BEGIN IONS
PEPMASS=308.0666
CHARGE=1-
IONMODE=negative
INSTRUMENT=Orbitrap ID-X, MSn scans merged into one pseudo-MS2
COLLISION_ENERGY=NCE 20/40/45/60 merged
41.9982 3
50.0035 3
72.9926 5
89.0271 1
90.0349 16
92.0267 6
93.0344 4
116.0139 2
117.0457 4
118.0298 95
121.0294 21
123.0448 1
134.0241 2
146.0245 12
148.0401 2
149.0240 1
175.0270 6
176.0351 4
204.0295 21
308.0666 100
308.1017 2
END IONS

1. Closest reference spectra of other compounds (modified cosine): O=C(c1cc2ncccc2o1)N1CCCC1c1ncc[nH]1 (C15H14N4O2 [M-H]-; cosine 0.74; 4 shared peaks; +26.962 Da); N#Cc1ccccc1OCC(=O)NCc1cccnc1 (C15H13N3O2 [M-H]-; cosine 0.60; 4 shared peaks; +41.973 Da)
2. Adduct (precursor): [M-H]-
3. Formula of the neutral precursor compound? C16H11N3O4
4. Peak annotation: 121.0294 C7H5O2-, 118.0298 C7H4NO-, 90.0349 C6H4N-
5. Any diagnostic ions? 41.9982 = cyanate
6. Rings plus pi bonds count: 13
7. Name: N-[3-(PYRIDIN-2-YL)-1,2-OXAZOL-5-YL]-2H-1,3-BENZODIOXOLE-5-CARBOXAMIDE
8. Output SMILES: O=C(Nc1cc(-c2ccccn2)no1)c1ccc2c(c1)OCO2
